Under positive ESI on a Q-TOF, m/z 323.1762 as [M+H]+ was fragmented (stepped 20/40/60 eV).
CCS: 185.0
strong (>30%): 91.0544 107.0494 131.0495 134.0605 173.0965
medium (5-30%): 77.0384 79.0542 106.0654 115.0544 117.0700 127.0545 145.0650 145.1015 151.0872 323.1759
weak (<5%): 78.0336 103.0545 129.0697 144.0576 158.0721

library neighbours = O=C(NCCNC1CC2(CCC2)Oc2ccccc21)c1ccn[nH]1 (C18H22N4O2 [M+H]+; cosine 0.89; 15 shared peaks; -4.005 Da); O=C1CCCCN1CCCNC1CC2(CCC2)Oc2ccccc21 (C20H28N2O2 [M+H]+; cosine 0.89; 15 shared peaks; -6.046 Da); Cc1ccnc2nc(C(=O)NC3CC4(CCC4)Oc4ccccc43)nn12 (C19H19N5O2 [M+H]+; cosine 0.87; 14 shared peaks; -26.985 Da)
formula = C20H22N2O2
precursor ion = C20H23N2O2+
diagnostic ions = 91.0544 = benzyl/tropylium, 77.0384 = phenyl
rdbe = 11
name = N-{3,4-dihydrospiro[1-benzopyran-2,1'-cyclobutan]-4-yl}-3-(pyridin-2-yl)propanamide
smiles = O=C(CCc1ccccn1)NC1CC2(CCC2)Oc2ccccc21
